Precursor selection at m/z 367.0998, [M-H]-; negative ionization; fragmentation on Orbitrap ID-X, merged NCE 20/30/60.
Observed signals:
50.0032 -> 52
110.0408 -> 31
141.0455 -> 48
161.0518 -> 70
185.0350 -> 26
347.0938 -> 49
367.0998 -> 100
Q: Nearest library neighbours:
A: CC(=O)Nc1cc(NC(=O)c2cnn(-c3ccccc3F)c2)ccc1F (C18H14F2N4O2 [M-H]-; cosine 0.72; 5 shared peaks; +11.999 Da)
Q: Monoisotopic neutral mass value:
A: 368.1085
Q: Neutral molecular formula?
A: C19H14F2N4O2
Q: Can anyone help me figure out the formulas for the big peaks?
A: 347.0938 C19H12FN4O2-, 161.0518 C9H6FN2-, 141.0455 C9H5N2-, 110.0408 C6H5FN-, 50.0032 C3N-
Q: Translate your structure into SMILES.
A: C=CC(=O)Nc1cc(NC(=O)c2cnn(-c3ccccc3F)c2)ccc1F
